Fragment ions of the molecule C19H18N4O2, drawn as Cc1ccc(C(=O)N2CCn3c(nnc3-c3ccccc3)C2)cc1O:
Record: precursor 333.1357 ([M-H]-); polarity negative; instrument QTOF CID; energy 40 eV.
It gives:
106.043 (10) = C5H4N3-; 107.051 (29) = C7H7O-; 149.061 (12) = C9H9O2-; 150.056 (5) = C8H8NO2-; 161.048 (9); 176.072 (100) = C10H10NO2-; 307.121 (5) = C17H15N4O2-; 333.135 (6) = C19H17N4O2-
CCS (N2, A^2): 189.4
